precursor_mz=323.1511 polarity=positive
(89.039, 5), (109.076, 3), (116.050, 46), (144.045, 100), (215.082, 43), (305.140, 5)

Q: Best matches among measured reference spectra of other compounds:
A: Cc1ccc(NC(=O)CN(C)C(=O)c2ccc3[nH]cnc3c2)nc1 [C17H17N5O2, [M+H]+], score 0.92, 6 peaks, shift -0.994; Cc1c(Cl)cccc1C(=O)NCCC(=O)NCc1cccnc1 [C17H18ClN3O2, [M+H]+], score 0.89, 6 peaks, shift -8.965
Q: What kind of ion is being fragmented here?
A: [M+H]+
Q: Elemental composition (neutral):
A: C18H18N4O2
Q: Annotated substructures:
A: amide; benzene ring; pyridine; indole
Q: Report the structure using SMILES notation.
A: Cc1cccc(NC(=O)CN(C)C(=O)c2ccc3cc[nH]c3c2)n1
Q: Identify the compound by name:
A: 2-[1-(1H-indol-6-yl)-N-methylformamido]-N-(6-methylpyridin-2-yl)acetamide
Q: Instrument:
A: Bruker timsTOF Pro 2
Q: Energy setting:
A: stepped 20/40/60 eV
Q: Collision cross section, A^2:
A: 180.9
